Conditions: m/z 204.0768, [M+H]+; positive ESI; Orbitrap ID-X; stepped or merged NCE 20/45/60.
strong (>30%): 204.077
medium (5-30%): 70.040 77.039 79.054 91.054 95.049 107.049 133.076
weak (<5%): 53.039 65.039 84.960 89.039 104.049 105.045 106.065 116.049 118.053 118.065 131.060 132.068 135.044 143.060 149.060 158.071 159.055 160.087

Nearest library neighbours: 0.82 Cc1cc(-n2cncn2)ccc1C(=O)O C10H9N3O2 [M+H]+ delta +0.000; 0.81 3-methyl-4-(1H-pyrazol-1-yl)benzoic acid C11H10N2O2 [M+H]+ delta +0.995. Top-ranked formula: C10H9N3O2. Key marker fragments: 77.039 = phenyl. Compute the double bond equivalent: 8. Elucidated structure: Cc1cc(C(=O)O)ccc1-n1cncn1.
